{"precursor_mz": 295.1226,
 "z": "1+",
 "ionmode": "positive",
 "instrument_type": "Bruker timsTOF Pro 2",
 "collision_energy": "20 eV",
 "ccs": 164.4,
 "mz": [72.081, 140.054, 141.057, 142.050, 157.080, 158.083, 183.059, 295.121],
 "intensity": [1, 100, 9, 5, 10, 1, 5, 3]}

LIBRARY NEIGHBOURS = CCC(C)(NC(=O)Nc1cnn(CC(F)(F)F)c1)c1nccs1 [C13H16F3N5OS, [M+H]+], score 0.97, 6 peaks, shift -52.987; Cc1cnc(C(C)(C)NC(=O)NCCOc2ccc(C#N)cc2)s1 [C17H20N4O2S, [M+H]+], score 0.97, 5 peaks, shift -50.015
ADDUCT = [M+H]+
NEUTRAL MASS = 294.1150
FORMULA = C13H18N4O2S
RDBE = 7
SMILES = CCC(C)(NC(=O)Nc1c(C)noc1C)c1nccs1
